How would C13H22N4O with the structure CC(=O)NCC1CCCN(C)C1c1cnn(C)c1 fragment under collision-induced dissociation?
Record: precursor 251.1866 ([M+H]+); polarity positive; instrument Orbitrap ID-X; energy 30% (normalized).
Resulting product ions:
44.0496 7
95.0605 21
96.0809 6
108.0809 2
109.0762 3
110.0965 30
133.0762 4
135.0918 100
149.1075 50
161.1074 77
163.1232 2
178.1341 100
180.1497 17
192.1497 31
220.1447 69
251.1869 7
